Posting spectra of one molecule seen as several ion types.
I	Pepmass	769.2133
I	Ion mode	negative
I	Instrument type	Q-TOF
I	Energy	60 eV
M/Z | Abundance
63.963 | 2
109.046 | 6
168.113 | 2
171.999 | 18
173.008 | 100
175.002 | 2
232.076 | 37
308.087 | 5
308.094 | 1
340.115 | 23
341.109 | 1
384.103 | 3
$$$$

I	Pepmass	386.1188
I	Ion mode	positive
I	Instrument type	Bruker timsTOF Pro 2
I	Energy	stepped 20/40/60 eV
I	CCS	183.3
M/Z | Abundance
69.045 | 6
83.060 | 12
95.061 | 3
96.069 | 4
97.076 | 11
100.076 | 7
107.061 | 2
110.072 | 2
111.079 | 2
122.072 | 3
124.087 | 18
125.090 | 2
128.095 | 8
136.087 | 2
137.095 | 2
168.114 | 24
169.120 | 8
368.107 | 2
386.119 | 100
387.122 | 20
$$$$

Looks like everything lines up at 385.1103 from 769.2133 as [2M-H]-, 385.1115 from 386.1188 as [M+H]+ neutral.
- What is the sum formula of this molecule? C16H20FN3O5S
- Identify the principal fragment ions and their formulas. from the [2M-H]- precursor, 173.008 C7H6FO2S-; 109.046 C7H6F-
- Top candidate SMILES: COCCn1nc(C)c(NS(=O)(=O)c2cc(F)c(C)c(C(=O)O)c2)c1C
- Which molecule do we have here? 3-fluoro-5-{[1-(2-methoxyethyl)-3,5-dimethyl-1H-pyrazol-4-yl]sulfamoyl}-2-methylbenzoic acid
